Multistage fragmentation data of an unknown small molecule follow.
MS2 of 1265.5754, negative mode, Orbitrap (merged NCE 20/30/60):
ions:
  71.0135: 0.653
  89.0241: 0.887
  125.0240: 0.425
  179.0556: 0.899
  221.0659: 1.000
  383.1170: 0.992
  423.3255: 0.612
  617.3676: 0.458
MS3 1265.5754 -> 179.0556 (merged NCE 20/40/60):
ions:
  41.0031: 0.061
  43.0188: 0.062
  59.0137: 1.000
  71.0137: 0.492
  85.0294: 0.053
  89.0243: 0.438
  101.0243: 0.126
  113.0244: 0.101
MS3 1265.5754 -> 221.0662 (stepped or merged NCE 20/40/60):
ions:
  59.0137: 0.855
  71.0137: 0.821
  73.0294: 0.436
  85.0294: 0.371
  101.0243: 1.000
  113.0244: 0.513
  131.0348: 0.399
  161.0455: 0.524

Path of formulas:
C59H93O29- -(C53H82O23)-> C6H11O6-
C59H93O29- -(C51H80O22)-> C8H13O7-
{"adduct": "[M-H]-", "formula": "C59H94O29", "smiles": "CC1(C)CCC2(C(=O)OC3OC(COC4OC(CO)C(O)C(O)C4OC4OC(CO)C(O)C(O)C4O)C(O)C(OC4OC(CO)C(O)C(O)C4O)C3O)CCC3(C)C(=CCC4C5(C)CCC(OC6OCC(O)C(O)C6O)C(C)(C(=O)O)C5CCC43C)C2C1", "main_genus": "Dianthus"}
